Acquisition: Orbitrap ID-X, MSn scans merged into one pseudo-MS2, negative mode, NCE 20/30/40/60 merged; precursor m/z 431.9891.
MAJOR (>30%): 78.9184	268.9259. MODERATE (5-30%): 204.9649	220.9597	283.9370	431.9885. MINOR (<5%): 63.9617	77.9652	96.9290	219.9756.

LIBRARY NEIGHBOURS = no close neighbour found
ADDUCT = [M-H]-
FORMULA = C19H16BrNO4S
SMILES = O=C(O)C(Cc1ccccc1)NS(=O)(=O)c1ccc(Br)c2ccccc12
